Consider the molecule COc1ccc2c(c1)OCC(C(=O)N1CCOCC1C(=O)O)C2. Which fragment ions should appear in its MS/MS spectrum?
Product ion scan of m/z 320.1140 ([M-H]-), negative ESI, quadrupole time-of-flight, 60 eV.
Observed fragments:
105.034 (7); 133.030 (100); 146.037 (5); 147.045 (9); 148.052 (37); 163.076 (22); 174.031 (3)
